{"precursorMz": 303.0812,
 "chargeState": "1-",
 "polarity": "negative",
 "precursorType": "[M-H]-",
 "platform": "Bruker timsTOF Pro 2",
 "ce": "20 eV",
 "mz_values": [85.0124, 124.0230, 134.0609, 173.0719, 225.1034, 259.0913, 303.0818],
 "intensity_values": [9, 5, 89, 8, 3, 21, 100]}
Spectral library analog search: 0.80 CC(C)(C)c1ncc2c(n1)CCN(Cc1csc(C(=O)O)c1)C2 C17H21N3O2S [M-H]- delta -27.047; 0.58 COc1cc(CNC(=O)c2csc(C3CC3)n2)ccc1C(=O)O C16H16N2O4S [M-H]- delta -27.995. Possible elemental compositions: C15H16N2O3S (+1.0 ppm), C13H13FN6S (-7.1 ppm), C7H12F4N6O3 (-7.3 ppm), C15H13FN2O4 (+8.4 ppm); 60 CHNOPSFCl formulas within 10 ppm. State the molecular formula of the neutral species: C15H16N2O3S. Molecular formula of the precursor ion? C15H15N2O3S-. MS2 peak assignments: 259.0913 C14H15N2OS-; 134.0609 C8H8NO-; 124.0230 C6H6NS-. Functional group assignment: carboxylic acid, amide, benzene ring, thiazole. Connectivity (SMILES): Cc1cc(C(=O)O)cc(C(=O)NCc2nc(C)c(C)s2)c1.
